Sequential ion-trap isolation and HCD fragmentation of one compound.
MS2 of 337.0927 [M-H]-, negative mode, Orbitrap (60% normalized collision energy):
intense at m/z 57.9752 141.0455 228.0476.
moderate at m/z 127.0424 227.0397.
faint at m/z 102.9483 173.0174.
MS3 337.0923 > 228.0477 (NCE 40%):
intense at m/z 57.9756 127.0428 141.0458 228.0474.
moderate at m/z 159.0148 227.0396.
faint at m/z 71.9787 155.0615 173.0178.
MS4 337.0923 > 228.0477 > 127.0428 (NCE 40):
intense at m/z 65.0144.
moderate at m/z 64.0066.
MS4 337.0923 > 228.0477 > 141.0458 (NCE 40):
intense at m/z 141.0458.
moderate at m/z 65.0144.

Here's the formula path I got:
C18H14FN4S- -(C7H6F)-> C11H8N4S-
Write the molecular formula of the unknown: C18H15FN4S. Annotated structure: Cn1c(SCc2ccc(F)cc2)nnc1-c1c[nH]c2ccccc12.
